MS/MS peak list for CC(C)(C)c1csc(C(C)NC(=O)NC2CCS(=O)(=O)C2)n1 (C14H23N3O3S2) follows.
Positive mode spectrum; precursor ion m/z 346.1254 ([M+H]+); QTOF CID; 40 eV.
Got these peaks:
Strong: 168.085 [C9H14NS+]. Medium: 153.061 [C8H11NS+]. Weak: 152.054 [C8H10NS+] 170.081.
Ion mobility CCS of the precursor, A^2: 183.7
